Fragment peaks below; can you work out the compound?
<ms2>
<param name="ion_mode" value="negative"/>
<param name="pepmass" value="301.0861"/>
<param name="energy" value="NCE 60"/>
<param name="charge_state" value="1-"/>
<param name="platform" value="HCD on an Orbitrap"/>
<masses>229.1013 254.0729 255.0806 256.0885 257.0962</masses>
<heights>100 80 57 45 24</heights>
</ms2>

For [M-H]- the neutral molecule weighs 301.0861 + 1.0073 = 302.0934.
Mass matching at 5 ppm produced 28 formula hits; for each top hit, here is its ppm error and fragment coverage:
C10H12F2N6O3 -1.7 ppm, 100%
C12H15F5O3 -2.5 ppm, 100%
C20H14O3 -3.0 ppm, 100%
C11H16FN4O3P -3.4 ppm, 100%
Result: C20H14O3 (-3.0 ppm, RDBE 14). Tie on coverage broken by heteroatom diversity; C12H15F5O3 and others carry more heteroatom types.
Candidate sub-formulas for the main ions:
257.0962 C19H13O-, loss of carbon dioxide (CO2)
256.0885 C19H12O-, loss of CHO2
255.0806 C19H11O-, loss of formic acid (or H2O + CO) (CH2O2)
254.0729 C19H10O-, loss of CH3O2
229.1013 C18H13-, loss of C2O3
Rough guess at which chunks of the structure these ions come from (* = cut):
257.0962 *c1ccccc1C(=O)c1ccc2c3c(cccc13)CC2
256.0885 *c1ccccc1C(=O)c1ccc2c3c(cccc13)CC2
255.0806 *c1ccccc1C(=O)c1ccc2c3c(cccc13)CC2
All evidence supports C20H14O3 with the connectivity O=C(O)c1ccccc1C(=O)c1ccc2c3c(cccc13)CC2.
